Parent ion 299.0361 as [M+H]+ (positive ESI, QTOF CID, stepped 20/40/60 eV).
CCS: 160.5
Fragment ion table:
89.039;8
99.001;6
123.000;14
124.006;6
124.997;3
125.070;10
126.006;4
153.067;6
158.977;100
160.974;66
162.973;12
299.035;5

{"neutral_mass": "298.0276", "candidate_formulas": "C9H13ClFN2O4P (+0.9 ppm), C16H7FO5 (+3.6 ppm), C13H12Cl2N2O2 (+4.2 ppm), C11H13F3O2S2 (-7.0 ppm); 70 CHNOPSFCl formulas within 10 ppm", "formula": "C13H12Cl2N2O2", "smiles": "O=C1CN(C2CC2)C(=O)N1Cc1ccc(Cl)cc1Cl"}
